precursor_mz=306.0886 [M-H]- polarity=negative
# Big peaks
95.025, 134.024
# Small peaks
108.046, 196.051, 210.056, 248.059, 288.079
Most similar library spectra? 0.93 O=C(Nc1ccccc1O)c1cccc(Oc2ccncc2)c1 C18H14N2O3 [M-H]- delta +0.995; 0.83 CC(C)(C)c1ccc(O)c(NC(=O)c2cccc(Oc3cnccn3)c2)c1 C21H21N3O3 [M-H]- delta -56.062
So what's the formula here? C17H13N3O3
What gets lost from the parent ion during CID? H2O (water) to 288.079
Substructure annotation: amide, phenol, benzene ring
Molecular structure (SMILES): O=C(Nc1ccccc1O)c1cccc(Oc2cnccn2)c1
Instrument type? Bruker timsTOF Pro 2
CE: 40 eV
Collision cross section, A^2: 175.8
